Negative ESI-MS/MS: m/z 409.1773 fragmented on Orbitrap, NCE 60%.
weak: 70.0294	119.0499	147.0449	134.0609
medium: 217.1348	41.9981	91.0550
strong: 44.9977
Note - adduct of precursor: [M+HCOO]-. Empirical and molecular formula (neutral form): C22H24N2O3. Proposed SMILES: Cc1ccccc1C(=O)NC1CCN(C(=O)C2COc3ccccc32)CC1.
